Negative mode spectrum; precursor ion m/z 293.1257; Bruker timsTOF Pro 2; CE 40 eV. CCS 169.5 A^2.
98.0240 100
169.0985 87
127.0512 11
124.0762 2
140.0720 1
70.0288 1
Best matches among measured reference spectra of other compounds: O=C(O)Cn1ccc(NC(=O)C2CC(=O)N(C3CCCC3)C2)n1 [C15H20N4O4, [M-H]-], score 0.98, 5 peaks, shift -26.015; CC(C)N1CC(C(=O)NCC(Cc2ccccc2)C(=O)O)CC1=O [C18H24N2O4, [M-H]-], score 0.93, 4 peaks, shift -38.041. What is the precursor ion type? [M-H]-. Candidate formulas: C13H18N4O4 (+0.6 ppm), C12H22O8 (+5.1 ppm), C13H21ClF2N2O (+6.6 ppm); 22 CHNOPSFCl formulas within 10 ppm. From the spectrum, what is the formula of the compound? C13H18N4O4. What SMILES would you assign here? c1(NC(=O)C2CC(=O)N(C(C)C)C2)ccn(CC(=O)O)n1.
